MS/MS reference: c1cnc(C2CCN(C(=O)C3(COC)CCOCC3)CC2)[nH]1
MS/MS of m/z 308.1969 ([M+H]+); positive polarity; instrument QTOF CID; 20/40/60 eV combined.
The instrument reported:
strong (>30%): 308.1973 [C16H26N3O3+] 146.0604 97.0652 [C6H9O+]
medium (5-30%): 129.0912 [C7H13O2+] 116.0498 [C8H6N+] 79.0546 [C6H7+] 67.0547 [C5H7+]
